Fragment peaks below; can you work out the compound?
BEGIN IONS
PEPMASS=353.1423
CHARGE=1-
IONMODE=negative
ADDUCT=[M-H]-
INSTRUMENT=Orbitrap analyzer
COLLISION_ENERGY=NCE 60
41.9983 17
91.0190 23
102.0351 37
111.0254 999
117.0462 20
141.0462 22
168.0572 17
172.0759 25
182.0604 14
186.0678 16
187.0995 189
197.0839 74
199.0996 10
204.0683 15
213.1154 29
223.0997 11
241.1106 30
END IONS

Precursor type [M-H]-; M(neutral) = 353.1423 + 1.0073 = 354.1496 Da.
Accurate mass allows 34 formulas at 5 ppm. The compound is C19H19FN4O2 (+1.1 ppm, 12 rings plus double bonds).
With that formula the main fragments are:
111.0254 C6H4FO-, loss of C13H14N4O
102.0351 C7H4N-, loss of C12H14FN3O2
Structural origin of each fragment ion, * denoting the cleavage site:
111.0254 *Oc1ccccc1F
Result: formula C19H19FN4O2, SMILES c1(CC)nc(-c2ccccc2NC(=O)C(C)Oc2ccccc2F)n[nH]1
